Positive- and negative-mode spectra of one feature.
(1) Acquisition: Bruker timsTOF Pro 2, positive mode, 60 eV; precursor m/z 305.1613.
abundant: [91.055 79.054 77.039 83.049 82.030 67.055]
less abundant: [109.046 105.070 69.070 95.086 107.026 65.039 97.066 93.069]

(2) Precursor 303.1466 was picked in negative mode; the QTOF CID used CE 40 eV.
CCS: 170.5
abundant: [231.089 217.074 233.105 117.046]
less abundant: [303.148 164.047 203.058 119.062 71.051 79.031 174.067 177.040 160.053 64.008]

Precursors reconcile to 304.1540 from 305.1613 as [M+H]+, 304.1539 from 303.1466 as [M-H]-.
{"formula": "C15H20N4O3", "fragments": "from the [M+H]+ precursor, 91.055 C7H7+, 83.049 C5H7O+, 79.054 C6H7+, 77.039 C6H5+, 67.055 C5H7+", "smiles": "Cn1c(NC2C3CCOC3C2(C)C)c(C#N)c(=O)n(C)c1=O"}
